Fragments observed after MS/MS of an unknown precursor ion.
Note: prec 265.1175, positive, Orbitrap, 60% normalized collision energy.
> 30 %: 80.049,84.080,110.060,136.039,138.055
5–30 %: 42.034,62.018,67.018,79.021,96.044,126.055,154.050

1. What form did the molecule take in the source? [M+H]+
2. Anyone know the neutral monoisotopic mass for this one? 264.1110
3. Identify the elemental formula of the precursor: C13H17N2O4+
4. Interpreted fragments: 138.055 C7H8NO2+, 110.060 C6H8NO+, 80.049 C5H6N+
5. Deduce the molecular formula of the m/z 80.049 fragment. C5H6N+
6. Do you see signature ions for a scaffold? 84.080 = tetrahydropyridinium (piperidine type)
7. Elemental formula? C13H16N2O4
8. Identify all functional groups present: carboxylic acid; amide; pyridine; piperidine
9. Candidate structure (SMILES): Cn1ccc(C(=O)N2CCCCC2C(=O)O)cc1=O
